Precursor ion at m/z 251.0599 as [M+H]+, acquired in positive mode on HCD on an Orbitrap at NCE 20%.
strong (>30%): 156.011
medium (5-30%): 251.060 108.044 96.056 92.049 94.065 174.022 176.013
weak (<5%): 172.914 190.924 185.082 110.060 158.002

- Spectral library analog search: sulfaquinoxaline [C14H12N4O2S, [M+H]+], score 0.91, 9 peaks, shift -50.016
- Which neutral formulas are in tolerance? C8H4F2N8 (-0.3 ppm), C10H10N4O2S (+0.7 ppm), C9H12ClFN2O3 (+2.3 ppm), C5H13F3N4S2 (-3.0 ppm), C7H11FN4O3S (-3.9 ppm); 13 CHNOPSFCl formulas within 5 ppm
- Molecular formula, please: C10H10N4O2S
- Precursor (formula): C10H11N4O2S+
- Structural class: Benzene and substituted derivatives / Benzenesulfonamides
- In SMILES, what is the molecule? Nc1ccc(S(=O)(=O)Nc2ncccn2)cc1
- Compound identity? sulfadiazine
